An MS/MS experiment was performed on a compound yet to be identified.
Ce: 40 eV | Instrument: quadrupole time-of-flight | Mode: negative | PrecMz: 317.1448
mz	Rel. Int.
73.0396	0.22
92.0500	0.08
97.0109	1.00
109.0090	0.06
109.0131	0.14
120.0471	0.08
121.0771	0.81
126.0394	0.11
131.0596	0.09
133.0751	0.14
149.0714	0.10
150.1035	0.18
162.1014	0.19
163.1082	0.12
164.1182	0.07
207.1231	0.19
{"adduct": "[M-H]-", "formula": "C16H22N4OS", "smiles": "Cc1ccc(CNC(=O)CN2CCCC(c3ccn[nH]3)C2)s1"}
